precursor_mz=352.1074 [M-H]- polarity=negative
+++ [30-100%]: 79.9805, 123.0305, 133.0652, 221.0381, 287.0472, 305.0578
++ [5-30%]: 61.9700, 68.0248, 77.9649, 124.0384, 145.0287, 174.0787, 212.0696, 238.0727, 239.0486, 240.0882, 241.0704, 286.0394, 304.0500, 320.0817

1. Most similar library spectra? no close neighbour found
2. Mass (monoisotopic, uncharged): 353.1158
3. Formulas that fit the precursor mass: C14H22ClF2N3OS (+1.9 ppm), C14H19N5O4S (-3.1 ppm), C14H16FN5O5 (+3.2 ppm); 41 CHNOPSFCl formulas within 5 ppm
4. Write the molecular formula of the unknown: C14H19N5O4S
5. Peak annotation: 320.0817 C13H14N5O3S-; 305.0578 C14H13N2O4S-; 304.0500 C12H10N5O3S-; 133.0652 C9H9O-; 124.0384 C4H4N4O-; 123.0305 C4H3N4O-; 79.9805 H2NO2S-; 61.9700 NOS-
6. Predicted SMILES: c1c(Oc2cnc(N)nc2N)c(C(C)C)cc(OC)c1S(N)(=O)=O
7. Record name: Gefapixant
8. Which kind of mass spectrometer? Orbitrap ID-X
9. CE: NCE 60
